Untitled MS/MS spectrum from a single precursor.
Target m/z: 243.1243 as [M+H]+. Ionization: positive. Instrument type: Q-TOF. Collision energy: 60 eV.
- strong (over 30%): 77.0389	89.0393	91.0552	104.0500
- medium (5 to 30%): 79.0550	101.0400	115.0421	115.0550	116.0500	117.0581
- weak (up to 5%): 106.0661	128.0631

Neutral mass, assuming [M+H]+: 243.1243 - 1.0073 = 242.1170 Da.
A 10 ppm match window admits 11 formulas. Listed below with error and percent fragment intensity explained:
C5H16ClFN8 -0.1 ppm, 82%
C13H14N4O +1.1 ppm, 100%
C10H15FN4O2 -3.6 ppm, 92%
C11H19N2O2P -5.7 ppm, 90%
Best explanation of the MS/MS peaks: C13H14N4O (+1.1 ppm, RDBE 9).
So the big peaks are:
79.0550 C6H7+, loss of C7H8N4O
77.0389 C6H5+, loss of C7H10N4O; phenyl
Structure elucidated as O=C(NCC1CC1)c1nn[nH]c1-c1ccccc1; its formula is C13H14N4O.
